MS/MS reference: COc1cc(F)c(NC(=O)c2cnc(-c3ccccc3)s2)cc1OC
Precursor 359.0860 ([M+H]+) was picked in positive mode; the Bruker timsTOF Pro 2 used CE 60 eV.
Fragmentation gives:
[77.0387, 11](C6H5+) [91.0543, 6](C7H7+) [104.0497, 92](C7H6N+) [108.0447, 10] [110.0401, 8](C6H5FN+) [111.0245, 7](C6H4FO+) [117.0569, 5] [121.0109, 33] [128.0506, 10](C6H7FNO+) [134.0186, 36] [143.0506, 6](C7H8FO2+) [156.0458, 11](C7H7FNO2+) [160.0221, 93](C9H6NS+) [162.0375, 100](C9H8NS+) [164.0347, 6](C8H6NO3+) [188.0171, 18]
Ion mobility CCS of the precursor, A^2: 185.2
